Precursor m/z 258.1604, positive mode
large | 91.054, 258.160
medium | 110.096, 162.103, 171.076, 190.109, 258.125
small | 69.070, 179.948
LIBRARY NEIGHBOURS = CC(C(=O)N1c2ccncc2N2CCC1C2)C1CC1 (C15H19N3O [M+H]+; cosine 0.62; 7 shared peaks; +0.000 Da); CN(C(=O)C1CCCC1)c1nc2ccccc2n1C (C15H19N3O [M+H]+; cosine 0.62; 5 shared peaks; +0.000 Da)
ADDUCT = [M+H]+
CANDIDATE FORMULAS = C7H21ClFN7 (+0.1 ppm), C15H19N3O (+1.2 ppm), C12H20FN3O2 (-3.2 ppm)
FORMULA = C15H19N3O
PRECURSOR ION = C15H20N3O+
FRAGMENTS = 162.103 C9H12N3+, 91.054 C7H7+
DIAGNOSTIC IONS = 91.054 = benzyl/tropylium
RDBE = 8
GROUPS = benzene ring
SMILES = c1ccc(CNc2nnc(CC3CCCC3)o2)cc1
INSTRUMENT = Orbitrap ID-X
COLLISION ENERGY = NCE 20
